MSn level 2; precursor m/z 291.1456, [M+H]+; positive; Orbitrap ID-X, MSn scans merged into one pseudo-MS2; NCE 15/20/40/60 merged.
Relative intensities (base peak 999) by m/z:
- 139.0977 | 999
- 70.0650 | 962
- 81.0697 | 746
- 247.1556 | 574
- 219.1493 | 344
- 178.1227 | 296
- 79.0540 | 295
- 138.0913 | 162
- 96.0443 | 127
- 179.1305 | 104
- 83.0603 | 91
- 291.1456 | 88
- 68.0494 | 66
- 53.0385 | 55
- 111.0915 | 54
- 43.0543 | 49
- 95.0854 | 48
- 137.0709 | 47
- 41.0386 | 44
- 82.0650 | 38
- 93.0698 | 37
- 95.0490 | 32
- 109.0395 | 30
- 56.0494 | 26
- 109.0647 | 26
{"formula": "C14H18N4O3", "smiles": "O=C(O)c1cn(C2CCN(C(=O)C3CC=CCC3)C2)nn1"}
